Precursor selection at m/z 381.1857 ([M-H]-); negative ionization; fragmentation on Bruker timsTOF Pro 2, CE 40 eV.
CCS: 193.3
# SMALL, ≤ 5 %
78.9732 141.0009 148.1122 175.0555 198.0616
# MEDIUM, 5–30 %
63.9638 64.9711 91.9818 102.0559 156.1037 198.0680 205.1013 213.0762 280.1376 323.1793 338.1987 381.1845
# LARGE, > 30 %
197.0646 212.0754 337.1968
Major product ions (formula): 337.1968 C18H29N2O2S-; 323.1793 C17H27N2O2S-; 280.1376 C15H22NO2S-; 212.0754 C10H14NO2S-; 197.0646 C10H13O2S-; 156.1037 C8H14NO2-; 91.9818 CH2NO2S-; 63.9638 O2S-
Any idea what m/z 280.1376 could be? C15H22NO2S-
What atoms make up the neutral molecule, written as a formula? C19H30N2O4S
Determine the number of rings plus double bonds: 6
Structure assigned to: 2-{[1-(2-tert-butylbenzenesulfonyl)piperidin-4-yl](ethyl)amino}acetic acid
SMILES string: CCN(CC(=O)O)C1CCN(S(=O)(=O)c2ccccc2C(C)(C)C)CC1
